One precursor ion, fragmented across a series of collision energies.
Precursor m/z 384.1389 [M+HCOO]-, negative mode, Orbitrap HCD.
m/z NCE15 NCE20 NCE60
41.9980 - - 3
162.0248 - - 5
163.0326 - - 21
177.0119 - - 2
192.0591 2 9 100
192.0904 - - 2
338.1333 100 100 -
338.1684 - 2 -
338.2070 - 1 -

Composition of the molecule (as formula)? C19H21N3OS
SMILES: CCC(C(=O)NCCc1ncc(-c2cccs2)[nH]1)c1ccccc1
